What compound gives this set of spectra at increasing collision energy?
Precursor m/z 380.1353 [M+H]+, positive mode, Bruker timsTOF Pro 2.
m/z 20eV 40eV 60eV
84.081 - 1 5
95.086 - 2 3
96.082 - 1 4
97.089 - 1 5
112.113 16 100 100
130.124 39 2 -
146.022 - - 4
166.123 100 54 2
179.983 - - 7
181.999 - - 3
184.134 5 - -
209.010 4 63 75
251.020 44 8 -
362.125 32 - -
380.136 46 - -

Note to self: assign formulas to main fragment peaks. 362.125 C16H20ClF3N3O+, 251.020 C9H7ClF3N2O+, 209.010 C7H5ClF3N2+, 130.124 C7H16NO+, 112.113 C7H14N+
Provide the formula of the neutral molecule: C16H21ClF3N3O2
Q: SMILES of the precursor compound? CC(C)(O)C1CCCN1C(=O)CCNc1ncc(C(F)(F)F)cc1Cl
